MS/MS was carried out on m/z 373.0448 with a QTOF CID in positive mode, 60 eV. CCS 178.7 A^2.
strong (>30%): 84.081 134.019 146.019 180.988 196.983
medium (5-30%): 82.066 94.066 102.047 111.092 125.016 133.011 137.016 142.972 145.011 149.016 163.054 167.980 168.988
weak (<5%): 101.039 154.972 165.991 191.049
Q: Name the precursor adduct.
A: [M+H]+
Q: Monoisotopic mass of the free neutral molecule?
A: 372.0369
Q: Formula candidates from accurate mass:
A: C15H17ClN2O3S2 (+1.6 ppm), C11H7F3N8O2S (+2.8 ppm), C11H16O12S (+3.4 ppm), C15H12Cl2F2N4O (+5.1 ppm), C19H13ClO6 (-6.8 ppm); 204 CHNOPSFCl formulas within 10 ppm
Q: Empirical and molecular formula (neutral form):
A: C15H17ClN2O3S2
Q: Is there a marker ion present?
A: 125.016 = chlorobenzyl
Q: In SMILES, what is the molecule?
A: Cc1sc2ccc(Cl)cc2c1S(=O)(=O)NC1CCCCNC1=O
Q: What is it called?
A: 5-chloro-2-methyl-N-(2-oxoazepan-3-yl)-1-benzothiophene-3-sulfonamide
